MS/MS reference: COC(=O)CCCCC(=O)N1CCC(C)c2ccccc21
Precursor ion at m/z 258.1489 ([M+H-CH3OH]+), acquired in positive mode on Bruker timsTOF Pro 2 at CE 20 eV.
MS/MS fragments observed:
98.060 0.044
98.071 0.023
120.083 0.041
146.061 0.035
146.097 0.035
148.110 0.021
160.113 0.150
174.094 0.260
188.108 0.036
212.144 0.030
230.155 1.000
240.140 0.049
258.149 0.441
